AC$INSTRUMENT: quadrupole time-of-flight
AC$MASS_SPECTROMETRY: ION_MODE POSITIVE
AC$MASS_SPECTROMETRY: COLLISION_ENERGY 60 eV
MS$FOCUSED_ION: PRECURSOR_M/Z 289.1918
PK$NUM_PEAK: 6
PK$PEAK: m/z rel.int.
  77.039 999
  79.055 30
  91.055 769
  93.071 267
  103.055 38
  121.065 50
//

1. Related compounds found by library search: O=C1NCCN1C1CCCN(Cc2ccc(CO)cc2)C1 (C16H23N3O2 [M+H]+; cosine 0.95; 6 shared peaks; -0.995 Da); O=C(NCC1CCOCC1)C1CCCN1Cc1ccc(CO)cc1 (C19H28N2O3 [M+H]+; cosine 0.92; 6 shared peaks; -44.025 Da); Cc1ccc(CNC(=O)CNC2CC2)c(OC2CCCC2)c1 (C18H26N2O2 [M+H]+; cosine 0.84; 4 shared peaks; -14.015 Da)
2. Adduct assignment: [M+H]+
3. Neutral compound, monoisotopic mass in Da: 288.1838
4. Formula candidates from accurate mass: C17H24N2O2 (+2.6 ppm), C16H29ClO2 (-3.8 ppm), C12H24F4N2O (+7.1 ppm); 11 CHNOPSFCl formulas within 10 ppm
5. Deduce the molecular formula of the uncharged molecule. C17H24N2O2
6. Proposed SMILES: O=C(NC1CCN(Cc2ccc(CO)cc2)C1)C1CCC1
7. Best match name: N-(1-{[4-(hydroxymethyl)phenyl]methyl}pyrrolidin-3-yl)cyclobutanecarboxamide
